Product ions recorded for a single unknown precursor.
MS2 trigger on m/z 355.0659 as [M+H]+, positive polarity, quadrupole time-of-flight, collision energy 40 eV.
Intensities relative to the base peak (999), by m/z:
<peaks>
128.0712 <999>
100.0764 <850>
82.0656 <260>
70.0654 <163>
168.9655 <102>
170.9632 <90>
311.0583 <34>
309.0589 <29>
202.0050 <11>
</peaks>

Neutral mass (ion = [M+H]+): 355.0659 - 1.0073 = 354.0586 Da.
The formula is C15H19BrN2O3 (+2.0 ppm, RDBE 7).
Main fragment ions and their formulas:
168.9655 C7H6Br+, loss of C8H14N2O3
128.0712 C6H10NO2+, loss of C9H10BrNO
100.0764 C5H10NO+, loss of C10H10BrNO2
82.0656 C5H8N+, loss of C10H12BrNO3
70.0654 C4H8N+, loss of C11H12BrNO3; pyrrolinium (proline/pyrrolidine immonium)
Rough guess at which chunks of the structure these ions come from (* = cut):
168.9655 *Cc1ccccc1Br
128.0712 *CN1CCCC1C(=O)O
100.0764 *C(=O)C1CCCN1*
82.0656 *CN1CCCC1*
This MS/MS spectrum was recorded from CN(Cc1ccccc1Br)C(=O)CN1CCCC1C(=O)O, which has the formula C15H19BrN2O3.
